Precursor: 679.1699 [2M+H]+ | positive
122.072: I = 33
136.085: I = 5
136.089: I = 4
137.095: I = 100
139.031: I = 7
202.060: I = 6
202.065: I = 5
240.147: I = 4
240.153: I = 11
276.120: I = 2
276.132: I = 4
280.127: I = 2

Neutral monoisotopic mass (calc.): 339.0808
Which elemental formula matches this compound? C15H18ClN3O2S
Annotate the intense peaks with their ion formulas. 139.031 C8H8Cl+; 136.085 C7H10N3+; 122.072 C6H8N3+
Total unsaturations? 8
Identify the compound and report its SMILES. O=S(=O)(Cc1nnc(C)n1C1CC1)C(C)c1ccccc1Cl
Instrument: Bruker timsTOF Pro 2
Energy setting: 60 eV
Collision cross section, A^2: 246.3
